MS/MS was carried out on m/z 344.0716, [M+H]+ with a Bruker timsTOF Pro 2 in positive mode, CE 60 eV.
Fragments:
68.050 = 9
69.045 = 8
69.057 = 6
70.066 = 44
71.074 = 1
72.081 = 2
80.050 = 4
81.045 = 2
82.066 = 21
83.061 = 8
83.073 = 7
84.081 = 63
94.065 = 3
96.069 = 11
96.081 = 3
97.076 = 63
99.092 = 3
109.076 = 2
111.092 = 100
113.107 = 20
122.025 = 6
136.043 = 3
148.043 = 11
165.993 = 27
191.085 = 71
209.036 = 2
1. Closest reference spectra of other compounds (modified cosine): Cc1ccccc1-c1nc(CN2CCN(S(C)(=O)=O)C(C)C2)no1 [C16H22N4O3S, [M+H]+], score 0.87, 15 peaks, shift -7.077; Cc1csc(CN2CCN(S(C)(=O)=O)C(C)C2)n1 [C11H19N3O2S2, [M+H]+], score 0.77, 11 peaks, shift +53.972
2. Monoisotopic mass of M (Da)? 343.0636
3. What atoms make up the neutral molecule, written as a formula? C11H16F3N3O2S2
4. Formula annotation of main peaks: 191.085 C7H15N2O2S+; 165.993 C5H3F3NS+; 113.107 C6H13N2+; 111.092 C6H11N2+; 97.076 C5H9N2+; 84.081 C5H10N+; 82.066 C5H8N+; 70.066 C4H8N+
5. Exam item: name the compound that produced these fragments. (2S)-1-methanesulfonyl-2-methyl-4-{[4-(trifluoromethyl)-1,3-thiazol-2-yl]methyl}piperazine
6. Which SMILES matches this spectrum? CC1CN(Cc2nc(C(F)(F)F)cs2)CCN1S(C)(=O)=O
